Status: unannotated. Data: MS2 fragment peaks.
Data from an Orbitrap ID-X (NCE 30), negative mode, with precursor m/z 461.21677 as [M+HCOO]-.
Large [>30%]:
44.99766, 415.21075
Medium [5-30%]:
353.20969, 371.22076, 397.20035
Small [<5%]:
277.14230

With [M+HCOO]- as the ion type, we get M = 461.21677 - 44.9982 = 416.2186.
Tolerance 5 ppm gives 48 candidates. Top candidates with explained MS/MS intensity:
C25H33FO2S +0.1 ppm, 100%
C18H33N4O5P -0.7 ppm, 100%
C19H33ClN4O4 -1.1 ppm, 100%
C14H30F2N6O6 -2.2 ppm, 100%
C24H32O6 -3.2 ppm, 100%
Rather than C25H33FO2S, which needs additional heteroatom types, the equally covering C24H32O6 is selected (-3.2 ppm, RDBE 9).
Product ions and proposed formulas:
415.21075 C24H31O6-, loss of formic acid from the adduct (CH2O2)
397.20035 C24H29O5-, loss of CH4O3
371.22076 C23H31O4-, loss of C2H2O4
353.20969 C23H29O3-, loss of C2H4O5
277.14230 C16H21O4-, loss of C9H12O4
These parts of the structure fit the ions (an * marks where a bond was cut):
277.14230 *C1(C)C(=O)C(O)C2C(CCC3CC(O)CCC32C)C1(*)O
Natural-product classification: Terpenoids; Steroids; Bufadienolides
What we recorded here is Arenobufagin, with formula C24H32O6 and SMILES CC12CCC(O)CC1CCC1C2C(O)C(=O)C2(C)C(c3ccc(=O)oc3)CCC12O.
Without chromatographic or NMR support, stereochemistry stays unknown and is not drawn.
